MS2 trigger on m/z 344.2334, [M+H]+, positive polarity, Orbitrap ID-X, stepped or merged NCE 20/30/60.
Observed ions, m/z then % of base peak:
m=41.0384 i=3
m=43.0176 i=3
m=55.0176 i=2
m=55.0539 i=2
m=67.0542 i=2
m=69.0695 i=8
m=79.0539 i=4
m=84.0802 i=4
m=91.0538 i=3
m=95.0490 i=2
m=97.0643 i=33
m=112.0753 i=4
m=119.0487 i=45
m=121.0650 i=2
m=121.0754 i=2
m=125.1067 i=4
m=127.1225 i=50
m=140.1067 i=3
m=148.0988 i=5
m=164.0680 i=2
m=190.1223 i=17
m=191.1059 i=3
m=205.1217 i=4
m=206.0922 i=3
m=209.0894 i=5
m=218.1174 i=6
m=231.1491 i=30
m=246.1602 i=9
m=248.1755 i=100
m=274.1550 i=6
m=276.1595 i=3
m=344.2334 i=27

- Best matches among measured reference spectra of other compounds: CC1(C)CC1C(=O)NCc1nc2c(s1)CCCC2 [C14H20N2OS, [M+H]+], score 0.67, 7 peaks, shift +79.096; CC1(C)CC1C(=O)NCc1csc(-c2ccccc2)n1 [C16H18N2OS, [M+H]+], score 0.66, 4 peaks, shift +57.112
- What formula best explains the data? C20H29N3O2
- What's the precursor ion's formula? C20H30N3O2+
- Lost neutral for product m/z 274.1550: C5H10
- Structure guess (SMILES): CC1(C)CC1C(=O)N1CCC(c2nccc(C3CCOCC3)n2)CC1
